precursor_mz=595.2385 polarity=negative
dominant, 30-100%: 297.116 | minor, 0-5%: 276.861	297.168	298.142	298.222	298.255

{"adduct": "[2M-H]-", "formula": "C16H15FN4O", "fragments": "297.116 C16H14FN4O-", "instrument": "Bruker timsTOF Pro 2", "collision_energy": "20 eV"}
